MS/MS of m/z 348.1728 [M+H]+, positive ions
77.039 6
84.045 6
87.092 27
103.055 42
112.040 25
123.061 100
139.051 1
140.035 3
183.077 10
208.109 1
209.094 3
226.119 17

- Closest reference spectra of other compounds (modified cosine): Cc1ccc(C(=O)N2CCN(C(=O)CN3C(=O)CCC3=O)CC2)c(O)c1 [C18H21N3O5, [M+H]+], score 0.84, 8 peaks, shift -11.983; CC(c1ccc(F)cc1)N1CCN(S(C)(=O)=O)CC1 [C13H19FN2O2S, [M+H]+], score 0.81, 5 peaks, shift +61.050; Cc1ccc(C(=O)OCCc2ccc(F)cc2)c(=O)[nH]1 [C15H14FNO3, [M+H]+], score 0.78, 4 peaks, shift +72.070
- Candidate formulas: C10H24ClF2N7O2 (+2.1 ppm), C9H24F2N7O3P (+2.6 ppm), C18H22FN3O3 (+2.9 ppm), C16H22ClN7 (+8.6 ppm); 52 CHNOPSFCl formulas within 10 ppm
- Elemental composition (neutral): C18H22FN3O3
- Identify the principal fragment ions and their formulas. 226.119 C10H16N3O3+, 183.077 C8H11N2O3+, 123.061 C8H8F+, 112.040 C5H6NO2+, 103.055 C8H7+, 87.092 C4H11N2+, 84.045 C4H6NO+, 77.039 C6H5+
- Does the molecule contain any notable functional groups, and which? amide; imide; tertiary amine; benzene ring; piperazine; aryl fluoride
- 2D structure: CC(c1ccccc1F)N1CCN(C(=O)CN2C(=O)CCC2=O)CC1
- Instrument: Bruker timsTOF Pro 2
- Collision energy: 40 eV
- Collision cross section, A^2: 177.7
